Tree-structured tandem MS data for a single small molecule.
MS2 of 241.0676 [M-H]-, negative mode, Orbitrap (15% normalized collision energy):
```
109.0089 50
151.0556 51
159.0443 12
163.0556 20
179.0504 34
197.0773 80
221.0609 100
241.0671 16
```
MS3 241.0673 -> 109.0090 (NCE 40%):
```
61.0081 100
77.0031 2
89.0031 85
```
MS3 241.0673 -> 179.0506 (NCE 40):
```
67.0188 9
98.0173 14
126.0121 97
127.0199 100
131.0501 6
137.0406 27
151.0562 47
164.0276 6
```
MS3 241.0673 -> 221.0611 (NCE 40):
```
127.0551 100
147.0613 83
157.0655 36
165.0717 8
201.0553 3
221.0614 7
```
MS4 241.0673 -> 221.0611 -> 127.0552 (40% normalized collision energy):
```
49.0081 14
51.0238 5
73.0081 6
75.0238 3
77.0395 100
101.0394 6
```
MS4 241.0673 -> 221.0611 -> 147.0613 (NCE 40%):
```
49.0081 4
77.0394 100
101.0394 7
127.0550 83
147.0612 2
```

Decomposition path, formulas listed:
C12H11F2O3- -(C2H3FO)-> C10H8FO2-
C12H11F2O3- -(FH)-> C12H10FO3- -(C2H2O3)-> C10H8F-
FORMULA: C12H12F2O3
SMILES: Fc1ccc(C2(C(=O)O)CCOCC2)c(F)c1
